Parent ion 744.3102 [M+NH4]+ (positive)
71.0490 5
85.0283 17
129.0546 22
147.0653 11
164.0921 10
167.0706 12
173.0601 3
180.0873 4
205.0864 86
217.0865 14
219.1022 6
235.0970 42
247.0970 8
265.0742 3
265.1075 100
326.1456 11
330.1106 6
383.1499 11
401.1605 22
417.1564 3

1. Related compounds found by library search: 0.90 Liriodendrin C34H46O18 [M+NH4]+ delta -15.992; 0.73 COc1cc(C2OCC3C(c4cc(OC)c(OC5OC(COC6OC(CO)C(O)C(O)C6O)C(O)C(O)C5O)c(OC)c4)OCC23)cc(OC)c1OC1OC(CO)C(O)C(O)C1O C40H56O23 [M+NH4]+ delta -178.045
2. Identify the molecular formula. C34H46O17
3. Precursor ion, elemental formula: C34H50NO17+
4. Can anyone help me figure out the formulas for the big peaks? 265.1075 C14H17O5+, 235.0970 C13H15O4+, 205.0864 C12H13O3+
5. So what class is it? Lignan glycosides
6. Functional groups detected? phenol, alcohol, methoxy, glycoside, benzene ring
7. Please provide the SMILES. COc1cc(C2OCC3C(c4cc(OC)c(OC5OC(CO)C(O)C(O)C5OC5OC(C)C(O)C(O)C5O)c(OC)c4)OCC23)cc(OC)c1O
8. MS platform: Orbitrap ID-X
9. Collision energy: NCE 20
